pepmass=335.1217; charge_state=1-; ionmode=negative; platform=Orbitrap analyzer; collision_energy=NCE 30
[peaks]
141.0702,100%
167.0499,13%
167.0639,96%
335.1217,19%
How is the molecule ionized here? [M-H]-
Monoisotopic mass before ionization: 336.1296
Which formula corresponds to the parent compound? C20H20N2OS
What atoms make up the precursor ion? C20H19N2OS-
Enter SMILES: CC1CCc2nc(NC(=O)Cc3cccc4ccccc34)sc2C1
